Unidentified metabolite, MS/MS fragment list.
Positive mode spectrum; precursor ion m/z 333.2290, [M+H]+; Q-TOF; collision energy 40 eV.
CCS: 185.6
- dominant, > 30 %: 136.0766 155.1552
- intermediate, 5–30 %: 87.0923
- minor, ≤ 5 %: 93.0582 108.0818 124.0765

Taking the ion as [M+H]+, the neutral mass is 333.2290 - 1.0073 = 332.2217 Da.
15 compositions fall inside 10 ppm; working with C18H28N4O2 (+1.5 ppm; RDBE 7).
With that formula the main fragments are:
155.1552 C9H19N2+, loss of C9H10N2O2
136.0766 C8H10NO+, loss of C10H19N3O
108.0818 C7H10N+, loss of C11H19N3O2
87.0923 C4H11N2+, loss of C14H18N2O2
Annotation: Cc1cc(C)c(CNC(=O)N2CCN(C3CCCC3)CC2)c(=O)[nH]1, C18H28N4O2
